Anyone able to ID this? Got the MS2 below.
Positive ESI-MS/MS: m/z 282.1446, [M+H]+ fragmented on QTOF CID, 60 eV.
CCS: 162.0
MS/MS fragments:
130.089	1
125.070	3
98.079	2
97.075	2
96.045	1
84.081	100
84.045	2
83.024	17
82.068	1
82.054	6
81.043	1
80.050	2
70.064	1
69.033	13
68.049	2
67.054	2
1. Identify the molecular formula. C13H19N3O4
2. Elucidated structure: Cc1noc(CCCC(=O)N2CCCCC2C(=O)O)n1
